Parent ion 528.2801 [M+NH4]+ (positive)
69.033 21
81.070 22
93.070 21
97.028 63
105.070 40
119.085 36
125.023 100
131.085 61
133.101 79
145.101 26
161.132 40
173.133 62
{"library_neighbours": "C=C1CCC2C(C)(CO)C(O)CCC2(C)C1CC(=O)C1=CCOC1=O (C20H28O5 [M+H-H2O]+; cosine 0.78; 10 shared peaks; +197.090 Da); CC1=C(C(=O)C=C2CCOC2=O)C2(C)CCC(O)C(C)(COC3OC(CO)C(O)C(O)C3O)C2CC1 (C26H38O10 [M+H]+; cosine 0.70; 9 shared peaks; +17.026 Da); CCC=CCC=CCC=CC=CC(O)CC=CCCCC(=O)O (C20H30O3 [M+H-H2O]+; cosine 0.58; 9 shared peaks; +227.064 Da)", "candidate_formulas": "C26H38O10 (-0.4 ppm), C24H41Cl2F5O (+1.6 ppm), C21H35FN10S2 (-1.7 ppm), C18H36F2N10OS2 (-4.0 ppm); 135 CHNOPSFCl formulas within 5 ppm", "formula": "C26H38O10", "groups": "lactone, ketone, alcohol, glycoside", "smiles": "C=C1CCC2C(C)(CO)C(OC3OC(CO)C(O)C(O)C3O)CCC2(C)C1C(=O)CC1=CCOC1=O", "instrument": "Orbitrap ID-X", "collision_energy": "NCE 60"}
